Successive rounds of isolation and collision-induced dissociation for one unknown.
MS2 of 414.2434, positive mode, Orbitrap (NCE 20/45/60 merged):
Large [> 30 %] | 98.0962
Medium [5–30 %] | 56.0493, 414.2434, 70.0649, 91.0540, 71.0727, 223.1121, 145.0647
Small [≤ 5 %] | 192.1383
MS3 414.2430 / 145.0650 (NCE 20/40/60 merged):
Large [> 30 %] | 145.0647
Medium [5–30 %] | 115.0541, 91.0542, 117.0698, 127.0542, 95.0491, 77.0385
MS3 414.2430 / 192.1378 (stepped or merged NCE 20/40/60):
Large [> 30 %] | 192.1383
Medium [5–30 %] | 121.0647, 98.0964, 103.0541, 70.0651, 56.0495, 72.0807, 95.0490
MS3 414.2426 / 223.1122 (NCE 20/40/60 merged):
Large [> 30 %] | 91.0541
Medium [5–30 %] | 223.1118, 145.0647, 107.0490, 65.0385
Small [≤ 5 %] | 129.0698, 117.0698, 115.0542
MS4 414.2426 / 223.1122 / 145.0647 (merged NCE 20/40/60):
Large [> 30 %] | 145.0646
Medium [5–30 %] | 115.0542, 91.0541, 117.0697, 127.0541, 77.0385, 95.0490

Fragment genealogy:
C28H32NO2+, minus C18H23NO gives C10H9O+
C28H32NO2+, minus C16H14O gives C12H18NO+
C28H32NO2+, minus C12H17NO gives C16H15O+, minus C6H6 gives C10H9O+
{"adduct": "[M+H]+", "formula": "C28H31NO2", "class": "Naphthalenes / Phenylnaphthalenes", "smiles": "Oc1ccc2c(c1)CCC(c1ccccc1)C2c1ccc(OCCN2CCCC2)cc1", "name": "Lasofoxifene"}
